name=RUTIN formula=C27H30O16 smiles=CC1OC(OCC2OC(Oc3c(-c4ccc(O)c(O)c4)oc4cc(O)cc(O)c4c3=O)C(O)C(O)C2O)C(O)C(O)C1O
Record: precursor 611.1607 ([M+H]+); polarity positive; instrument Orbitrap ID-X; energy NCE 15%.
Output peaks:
85.028 | 7 / 129.054 | 7 / 303.050 | 100
